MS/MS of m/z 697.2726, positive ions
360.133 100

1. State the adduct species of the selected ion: [2M+Na]+
2. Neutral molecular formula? C19H19N3O3
3. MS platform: Bruker timsTOF Pro 2
4. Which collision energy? stepped 20/40/60 eV
5. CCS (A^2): 244.5
